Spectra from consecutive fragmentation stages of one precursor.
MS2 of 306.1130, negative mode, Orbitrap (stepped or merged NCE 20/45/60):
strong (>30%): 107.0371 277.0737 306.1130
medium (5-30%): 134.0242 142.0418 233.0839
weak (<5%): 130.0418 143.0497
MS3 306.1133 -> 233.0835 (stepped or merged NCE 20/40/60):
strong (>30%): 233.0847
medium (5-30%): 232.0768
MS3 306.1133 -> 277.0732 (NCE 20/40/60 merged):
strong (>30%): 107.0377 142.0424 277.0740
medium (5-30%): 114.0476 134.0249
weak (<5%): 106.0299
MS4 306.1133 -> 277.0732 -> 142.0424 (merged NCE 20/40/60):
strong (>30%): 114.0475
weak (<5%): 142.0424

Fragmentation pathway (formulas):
C19H16NO3- -(C3H5O2)-> C16H11NO-
C19H16NO3- -(C2H5)-> C17H11NO3- -(C7H5NO2)-> C10H6O-
ADDUCT: [M-H]-
FORMULA: C19H17NO3
SMILES: CCOc1ccc(NC(=O)c2cc3ccccc3cc2O)cc1
